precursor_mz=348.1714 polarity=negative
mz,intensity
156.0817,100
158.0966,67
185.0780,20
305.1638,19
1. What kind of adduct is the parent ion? [M-H]-
2. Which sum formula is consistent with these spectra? C21H23N3O2
3. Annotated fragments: 305.1638 C20H21N2O-; 158.0966 C11H12N-; 156.0817 C11H10N-
4. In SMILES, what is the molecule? Cn1cc(CCC(=O)NC(C)(C(N)=O)c2ccccc2)c2ccccc21
5. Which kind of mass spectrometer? Bruker timsTOF Pro 2
6. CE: 40 eV
7. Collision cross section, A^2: 187.2
